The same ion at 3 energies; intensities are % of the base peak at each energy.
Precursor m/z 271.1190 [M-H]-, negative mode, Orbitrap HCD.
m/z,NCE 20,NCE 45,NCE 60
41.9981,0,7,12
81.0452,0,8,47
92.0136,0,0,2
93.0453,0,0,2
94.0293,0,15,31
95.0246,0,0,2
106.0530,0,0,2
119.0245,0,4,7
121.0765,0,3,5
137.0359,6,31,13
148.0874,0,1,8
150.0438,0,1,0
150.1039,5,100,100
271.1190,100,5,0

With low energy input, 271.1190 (C14H15N4O2-) is the prominent product ion; with high energy input, 150.1039 (C8H12N3-) is.
fragments	150.1039 C8H12N3-; 137.0359 C6H5N2O2-; 94.0293 C5H4NO-; 81.0452 C4H5N2-; 41.9981 CNO-
formula	C14H16N4O2
smiles	O=C(c1ccc[nH]c1=O)N1CCCC(c2ccn[nH]2)C1
